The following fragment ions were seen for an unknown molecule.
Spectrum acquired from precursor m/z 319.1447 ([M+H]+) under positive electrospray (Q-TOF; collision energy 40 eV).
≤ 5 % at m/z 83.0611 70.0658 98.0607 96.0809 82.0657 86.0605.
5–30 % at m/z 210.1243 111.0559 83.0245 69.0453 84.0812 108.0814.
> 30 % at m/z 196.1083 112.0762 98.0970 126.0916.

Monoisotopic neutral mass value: 318.1362. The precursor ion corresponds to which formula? C12H23N4O4S+. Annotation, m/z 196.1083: C9H14N3O2+. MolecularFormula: C12H22N4O4S. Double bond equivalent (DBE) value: 4. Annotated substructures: tertiary amine, sulfonamide, morpholine. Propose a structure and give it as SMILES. Cc1noc(C2CN(CCS(=O)(=O)N(C)C)CC(C)O2)n1.
